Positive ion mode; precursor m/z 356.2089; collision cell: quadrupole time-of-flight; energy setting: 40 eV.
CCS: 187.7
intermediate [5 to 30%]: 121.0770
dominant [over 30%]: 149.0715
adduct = [M+H]+
formula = C19H25N5O2
groups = amide, pyridine, pyrrolidine
smiles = CCc1nnc(C23CCCC2CN(C(=O)c2cnccc2N(C)C)C3)o1
